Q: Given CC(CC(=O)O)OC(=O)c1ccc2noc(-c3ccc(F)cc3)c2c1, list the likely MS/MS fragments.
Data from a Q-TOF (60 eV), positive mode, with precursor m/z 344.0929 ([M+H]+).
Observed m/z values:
Dominant [over 30%]: m/z 157.045, 184.056 [C12H7FN+], 185.064 [C12H8FN+]
Intermediate [5 to 30%]: m/z 139.054, 140.051, 158.042, 166.065 [C12H8N+], 212.051 [C13H7FNO+], 213.058, 214.066 [C13H9FNO+]
Minor [up to 5%]: m/z 133.045, 159.053, 164.050 [C12H6N+], 165.057, 169.045, 194.061, 196.056 [C13H7FN+]
